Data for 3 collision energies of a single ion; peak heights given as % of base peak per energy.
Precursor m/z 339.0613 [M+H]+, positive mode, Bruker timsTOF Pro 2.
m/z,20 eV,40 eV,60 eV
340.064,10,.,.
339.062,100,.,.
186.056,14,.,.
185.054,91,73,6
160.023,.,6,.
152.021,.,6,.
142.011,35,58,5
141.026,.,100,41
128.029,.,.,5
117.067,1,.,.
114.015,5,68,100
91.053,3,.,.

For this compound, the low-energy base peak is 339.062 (C15H13F2N2O3S+) and the high-energy base peak is 114.015 (C5H2F2N+).
Q: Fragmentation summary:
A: 142.011 C6H2F2NO+; 141.026 C6H3F2N2+; 114.015 C5H2F2N+
Q: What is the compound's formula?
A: C15H12F2N2O3S
Q: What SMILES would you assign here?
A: O=C(c1ncc(F)cc1F)N1CCS(=O)(=O)c2ccccc2C1
